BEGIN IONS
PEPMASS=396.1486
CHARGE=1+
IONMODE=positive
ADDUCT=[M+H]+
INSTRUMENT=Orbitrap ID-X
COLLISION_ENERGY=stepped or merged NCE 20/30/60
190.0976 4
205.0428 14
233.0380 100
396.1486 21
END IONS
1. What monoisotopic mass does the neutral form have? 395.1416
2. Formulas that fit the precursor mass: C12H22F5N5O2S (-0.3 ppm), C20H21N5O2S (-0.7 ppm), C16H27Cl2F4NO (+1.9 ppm), C14H27Cl2N7S (-3.2 ppm), C19H26Cl2F3N (+4.8 ppm); 60 CHNOPSFCl formulas within 5 ppm
3. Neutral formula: C20H21N5O2S
4. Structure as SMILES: Cc1c(C(=O)N2CCN(c3ccccn3)CC2)sc2nc3n(c(=O)c12)CCC3
5. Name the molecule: 3-METHYL-2-{[4-(2-PYRIDYL)PIPERAZINO]CARBONYL}-7,8-DIHYDROPYRROLO[1,2-A]THIENO[2,3-D]PYRIMIDIN-4(6H)-ONE
